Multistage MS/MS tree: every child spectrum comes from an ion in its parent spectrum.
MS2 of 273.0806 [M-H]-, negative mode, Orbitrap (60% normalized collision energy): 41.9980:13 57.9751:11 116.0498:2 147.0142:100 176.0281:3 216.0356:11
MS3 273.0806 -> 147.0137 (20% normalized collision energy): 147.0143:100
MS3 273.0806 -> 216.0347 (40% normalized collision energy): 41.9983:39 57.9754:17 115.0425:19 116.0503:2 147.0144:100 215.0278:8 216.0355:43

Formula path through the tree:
C13H13N4OS- -(C2H5N2)-> C11H8N2OS-
{"formula": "C13H14N4OS", "smiles": "O=C(Nc1snnc1-c1ccccc1)C1CCCN1"}
